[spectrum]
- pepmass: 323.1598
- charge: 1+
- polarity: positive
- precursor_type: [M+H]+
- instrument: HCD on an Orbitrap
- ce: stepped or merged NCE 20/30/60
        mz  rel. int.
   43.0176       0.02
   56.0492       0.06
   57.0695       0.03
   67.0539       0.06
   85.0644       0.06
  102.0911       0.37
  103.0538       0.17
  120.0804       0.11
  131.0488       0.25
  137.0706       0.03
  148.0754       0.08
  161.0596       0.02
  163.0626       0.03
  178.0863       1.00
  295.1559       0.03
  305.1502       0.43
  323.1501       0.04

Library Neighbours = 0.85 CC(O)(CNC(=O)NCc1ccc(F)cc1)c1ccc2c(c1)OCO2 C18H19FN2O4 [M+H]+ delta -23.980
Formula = C16H22N2O5
Diagnostic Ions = 57.0695 = butyl cation
Smiles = C1COCCC1NC(=O)NCC(C)(O)c1ccc2c(c1)OCO2
